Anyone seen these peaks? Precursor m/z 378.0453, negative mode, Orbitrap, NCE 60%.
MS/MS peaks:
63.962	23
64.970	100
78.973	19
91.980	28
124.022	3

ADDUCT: [M-H]-
FORMULA: C15H16F3NO3S2
SMILES: COC(CNS(=O)(=O)Cc1ccc(C(F)(F)F)cc1)c1ccsc1
